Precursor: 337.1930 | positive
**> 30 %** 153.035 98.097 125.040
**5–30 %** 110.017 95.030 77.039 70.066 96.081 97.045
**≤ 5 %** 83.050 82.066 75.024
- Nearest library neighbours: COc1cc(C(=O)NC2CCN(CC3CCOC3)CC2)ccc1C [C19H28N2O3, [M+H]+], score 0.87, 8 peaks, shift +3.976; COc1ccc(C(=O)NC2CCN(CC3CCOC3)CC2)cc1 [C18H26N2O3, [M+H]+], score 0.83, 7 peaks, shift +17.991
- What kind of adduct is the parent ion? [M+H]+
- Which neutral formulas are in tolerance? C18H25FN2O3 (+2.4 ppm), C15H30Cl2N4 (+2.9 ppm), C14H24N8S (+3.7 ppm), C11H22F2N8O2 (+7.0 ppm); 33 CHNOPSFCl formulas within 10 ppm
- Deduce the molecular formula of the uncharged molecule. C18H25FN2O3
- Any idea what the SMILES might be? C1COCC1CN1CCC(NC(=O)c2cccc(OC)c2F)CC1
- Structure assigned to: 2-fluoro-3-methoxy-N-{1-[(oxolan-3-yl)methyl]piperidin-4-yl}benzamide
- Instrument: Bruker timsTOF Pro 2
- Collision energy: 60 eV
- Collision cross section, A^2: 182.5
